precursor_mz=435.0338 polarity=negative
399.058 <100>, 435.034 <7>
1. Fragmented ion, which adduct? [M+Cl]-
2. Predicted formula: C20H17ClN2O3S
3. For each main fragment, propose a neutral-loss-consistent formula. 399.058 C20H16ClN2O3S-
4. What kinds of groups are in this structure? amide; aniline nitrogen; sulfonamide; benzene ring; aryl chloride
5. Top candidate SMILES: O=C(Nc1ccc(Cl)c(N2CCCS2(=O)=O)c1)c1cccc2ccccc12
6. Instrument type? Orbitrap ID-X
7. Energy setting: NCE 15%
